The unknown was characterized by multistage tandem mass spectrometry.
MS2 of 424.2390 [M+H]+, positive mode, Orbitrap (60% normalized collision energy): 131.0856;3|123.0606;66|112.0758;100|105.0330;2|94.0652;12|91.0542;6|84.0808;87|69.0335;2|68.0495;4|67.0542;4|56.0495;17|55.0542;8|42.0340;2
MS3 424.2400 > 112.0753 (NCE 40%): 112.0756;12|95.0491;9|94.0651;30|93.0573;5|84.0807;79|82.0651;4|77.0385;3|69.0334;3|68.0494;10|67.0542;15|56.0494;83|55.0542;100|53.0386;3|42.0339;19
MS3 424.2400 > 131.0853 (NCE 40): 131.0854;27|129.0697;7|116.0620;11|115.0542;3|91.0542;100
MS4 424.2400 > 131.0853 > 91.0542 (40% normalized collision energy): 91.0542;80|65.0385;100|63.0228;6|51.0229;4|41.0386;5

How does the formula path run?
C25H31FN3O2+ -(C19H21FN2O)-> C6H10NO+
C25H31FN3O2+ -(C15H20FN3O2)-> C10H11+ -(C3H4)-> C7H7+
Empirical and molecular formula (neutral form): C25H30FN3O2. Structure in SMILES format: Cc1ccc(CNC(=O)C2CCN(C(=O)NC3CC(c4ccccc4)C3)CC2)cc1F.
